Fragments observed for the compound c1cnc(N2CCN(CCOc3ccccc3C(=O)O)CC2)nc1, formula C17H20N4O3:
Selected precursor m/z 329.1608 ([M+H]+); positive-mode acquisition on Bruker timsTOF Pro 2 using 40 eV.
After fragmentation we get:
strong (>30%): 148.0878 [C8H10N3+] 122.0722 [C6H8N3+]
medium (5-30%): 162.0909 [C10H12NO+] 190.0869 [C11H12NO2+] 191.1302 [C10H15N4+] 120.0564 [C6H6N3+]
weak (<5%): 133.0641 [C9H9O+] 161.0831 [C8H9N4+] 79.0301 [C4H3N2+] 96.0566 [C4H6N3+] 146.0719 [C8H8N3+] 134.0717 [C7H8N3+] 95.0613 [C5H7N2+] 106.0408 [C5H4N3+]
